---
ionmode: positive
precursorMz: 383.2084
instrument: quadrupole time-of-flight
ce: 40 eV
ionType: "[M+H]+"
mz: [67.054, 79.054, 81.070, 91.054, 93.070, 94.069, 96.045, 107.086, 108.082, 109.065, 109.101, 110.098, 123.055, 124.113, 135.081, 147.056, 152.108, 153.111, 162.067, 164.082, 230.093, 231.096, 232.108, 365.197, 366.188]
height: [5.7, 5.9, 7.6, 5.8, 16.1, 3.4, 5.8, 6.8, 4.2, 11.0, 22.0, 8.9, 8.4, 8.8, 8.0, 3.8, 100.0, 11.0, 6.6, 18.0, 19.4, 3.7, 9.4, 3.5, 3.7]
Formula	C21H26N4O3
Fragments	230.093 C12H12N3O2+; 152.108 C9H14NO+; 109.101 C8H13+
Smiles	O=C(CC1CC2CCC(C1)N2)Nc1ccc(OCc2noc(C3CC3)n2)cc1
